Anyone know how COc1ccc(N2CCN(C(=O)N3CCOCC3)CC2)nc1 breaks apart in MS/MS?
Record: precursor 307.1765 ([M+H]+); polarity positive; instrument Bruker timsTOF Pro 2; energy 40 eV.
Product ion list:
**5-30%** 70.0296 149.0714
**30-100%** 114.0555 151.0871 162.0794 177.1026 178.0981 220.1086
